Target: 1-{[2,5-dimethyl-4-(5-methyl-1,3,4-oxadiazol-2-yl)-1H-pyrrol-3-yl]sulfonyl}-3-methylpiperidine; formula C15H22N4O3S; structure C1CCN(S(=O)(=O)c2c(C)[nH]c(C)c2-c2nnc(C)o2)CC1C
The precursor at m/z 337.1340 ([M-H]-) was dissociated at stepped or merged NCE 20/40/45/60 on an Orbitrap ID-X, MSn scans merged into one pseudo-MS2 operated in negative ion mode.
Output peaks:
m/e: 40.019, 64.019, 65.998, 76.019, 77.027, 103.030, 118.054, 133.041, 134.049, 182.015, 280.112, 337.135
I(rel): 7, 23, 5, 6, 28, 27, 62, 100, 34, 23, 77, 21
